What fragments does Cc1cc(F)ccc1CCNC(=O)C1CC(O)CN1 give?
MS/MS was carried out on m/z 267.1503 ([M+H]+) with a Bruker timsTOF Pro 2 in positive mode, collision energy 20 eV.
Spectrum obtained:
68.050; 3.2 = C4H6N+ / 86.061; 100.0 = C4H8NO+ / 137.077; 15.1 = C9H10F+ / 154.103; 15.1 = C9H13FN+ / 249.140; 3.6 = C14H18FN2O+ / 267.151; 72.2 = C14H20FN2O2+
Collision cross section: 159.5
